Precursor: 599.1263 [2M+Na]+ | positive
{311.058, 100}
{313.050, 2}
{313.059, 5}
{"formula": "C13H12N4O2S", "instrument": "Bruker timsTOF Pro 2", "collision_energy": "stepped 20/40/60 eV", "ccs": "237.3"}
